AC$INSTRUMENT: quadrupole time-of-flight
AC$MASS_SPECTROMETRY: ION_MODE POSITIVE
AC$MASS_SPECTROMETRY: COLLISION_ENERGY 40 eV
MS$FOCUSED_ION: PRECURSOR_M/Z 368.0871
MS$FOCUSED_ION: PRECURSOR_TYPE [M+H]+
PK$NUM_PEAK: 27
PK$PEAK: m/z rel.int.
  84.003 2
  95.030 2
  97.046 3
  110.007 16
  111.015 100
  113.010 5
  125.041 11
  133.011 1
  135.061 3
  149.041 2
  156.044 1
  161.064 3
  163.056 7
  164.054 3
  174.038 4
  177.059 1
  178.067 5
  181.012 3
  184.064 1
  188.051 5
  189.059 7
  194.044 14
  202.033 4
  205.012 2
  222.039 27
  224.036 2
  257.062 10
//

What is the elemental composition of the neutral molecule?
C19H14FN3O2S
Output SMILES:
O=c1c2ccccc2ncn1Cc1csc(COc2ccc(F)cc2)n1
